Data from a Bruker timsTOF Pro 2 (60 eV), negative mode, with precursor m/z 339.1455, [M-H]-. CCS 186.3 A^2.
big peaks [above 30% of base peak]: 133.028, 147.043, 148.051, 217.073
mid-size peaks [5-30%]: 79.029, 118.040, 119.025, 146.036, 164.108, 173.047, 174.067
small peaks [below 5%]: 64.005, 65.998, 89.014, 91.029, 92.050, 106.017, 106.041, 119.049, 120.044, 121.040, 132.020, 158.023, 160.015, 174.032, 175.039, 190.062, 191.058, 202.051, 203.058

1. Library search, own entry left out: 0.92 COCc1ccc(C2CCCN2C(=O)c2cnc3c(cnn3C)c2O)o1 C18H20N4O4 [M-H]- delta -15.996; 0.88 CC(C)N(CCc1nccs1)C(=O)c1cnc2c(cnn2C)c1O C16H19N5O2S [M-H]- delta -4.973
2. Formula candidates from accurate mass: C18H20N4O3 (-2.2 ppm), C11H25FN6OS2 (+3.7 ppm), C15H27ClF2N2S (-7.0 ppm), C14H28O7S (-8.2 ppm); 51 CHNOPSFCl formulas within 10 ppm
3. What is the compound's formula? C18H20N4O3
4. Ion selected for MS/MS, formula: C18H19N4O3-
5. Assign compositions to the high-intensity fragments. 217.073 C10H9N4O2-, 173.047 C8H5N4O-, 148.051 C7H6N3O-, 146.036 C7H4N3O-, 119.025 C6H3N2O-
6. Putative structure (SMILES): CC(CCc1ccc(O)cc1)NC(=O)c1cnc2c(cnn2C)c1O
